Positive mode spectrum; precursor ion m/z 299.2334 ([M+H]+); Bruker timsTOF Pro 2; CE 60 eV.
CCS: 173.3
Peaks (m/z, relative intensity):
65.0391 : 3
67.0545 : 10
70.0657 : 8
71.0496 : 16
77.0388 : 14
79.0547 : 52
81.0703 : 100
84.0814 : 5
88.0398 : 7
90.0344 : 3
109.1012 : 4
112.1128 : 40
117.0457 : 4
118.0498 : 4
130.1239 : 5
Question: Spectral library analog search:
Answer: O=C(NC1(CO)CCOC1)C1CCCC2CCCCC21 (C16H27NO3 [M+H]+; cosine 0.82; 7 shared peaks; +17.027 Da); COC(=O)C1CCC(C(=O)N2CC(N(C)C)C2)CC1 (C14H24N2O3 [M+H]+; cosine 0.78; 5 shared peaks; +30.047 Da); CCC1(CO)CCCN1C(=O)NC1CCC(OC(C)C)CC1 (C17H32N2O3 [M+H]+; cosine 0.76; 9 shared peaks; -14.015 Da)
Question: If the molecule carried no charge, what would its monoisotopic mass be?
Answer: 298.2256
Question: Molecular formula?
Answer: C16H30N2O3
Question: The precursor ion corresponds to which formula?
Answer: C16H31N2O3+
Question: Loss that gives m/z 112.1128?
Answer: C9H17NO3
Question: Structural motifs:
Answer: alcohol; urea
Question: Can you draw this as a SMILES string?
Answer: CC(CCC1CCCO1)NC(=O)N(C)CC1CCCC1O
